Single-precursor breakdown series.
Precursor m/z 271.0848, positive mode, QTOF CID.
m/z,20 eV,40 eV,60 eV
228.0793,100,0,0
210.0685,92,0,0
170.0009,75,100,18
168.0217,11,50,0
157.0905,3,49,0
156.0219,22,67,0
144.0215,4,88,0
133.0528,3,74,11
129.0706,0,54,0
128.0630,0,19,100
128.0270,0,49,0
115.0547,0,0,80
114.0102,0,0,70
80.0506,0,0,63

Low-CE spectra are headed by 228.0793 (C11H15ClNO2+); high-CE spectra are headed by 128.0630 (C10H8+).
{"adduct": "[M+H]+", "fragments": "228.0793 C11H15ClNO2+; 210.0685 C11H13ClNO+; 170.0009 C7H5ClNO2+; 168.0217 C8H7ClNO+; 156.0219 C7H7ClNO+; 144.0215 C6H7ClNO+; 129.0706 C10H9+; 128.0630 C10H8+", "formula": "C12H15ClN2O3", "smiles": "NC(=O)Nc1cc(Cl)ccc1OCC1CCOC1"}
